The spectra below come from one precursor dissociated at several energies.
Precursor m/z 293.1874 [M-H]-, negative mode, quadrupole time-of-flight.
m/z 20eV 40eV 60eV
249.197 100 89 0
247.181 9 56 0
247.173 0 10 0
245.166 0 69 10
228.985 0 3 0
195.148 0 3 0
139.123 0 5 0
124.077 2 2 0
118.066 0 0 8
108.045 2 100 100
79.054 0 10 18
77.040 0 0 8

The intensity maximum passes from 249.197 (C15H25N2O-) at low energy to 108.045 (C6H6NO-) at high energy.
Neutral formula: C16H26N2O3. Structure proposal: C1CC(CN)CCC1CNC(=O)C1(C(=O)O)CC=CCC1.
